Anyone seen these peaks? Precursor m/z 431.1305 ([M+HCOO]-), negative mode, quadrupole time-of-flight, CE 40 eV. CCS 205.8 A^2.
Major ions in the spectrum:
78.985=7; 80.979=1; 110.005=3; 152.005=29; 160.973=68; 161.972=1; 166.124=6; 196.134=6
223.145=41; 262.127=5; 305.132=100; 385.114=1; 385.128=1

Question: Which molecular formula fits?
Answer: C17H26N2O4S2
Question: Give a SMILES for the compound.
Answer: CS(=O)(=O)c1ccc(CNC(=O)NC2CCC3(CCOCC3)CC2)s1
